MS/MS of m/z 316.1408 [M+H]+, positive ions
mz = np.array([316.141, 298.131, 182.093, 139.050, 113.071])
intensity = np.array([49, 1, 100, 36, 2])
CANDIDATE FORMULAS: C15H17N5O3 (+1.2 ppm), C8H23ClN7O2P (-1.3 ppm), C14H22ClN3O3 (-4.6 ppm); 17 CHNOPSFCl formulas within 5 ppm
FORMULA: C15H17N5O3
FRAGMENTS: 182.093 C8H12N3O2+; 139.050 C6H7N2O2+
SMILES: n1(CCNC(=O)c2cn(C)nc2OC)cc(-c2ccco2)cn1
INSTRUMENT: Orbitrap ID-X
COLLISION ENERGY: NCE 15
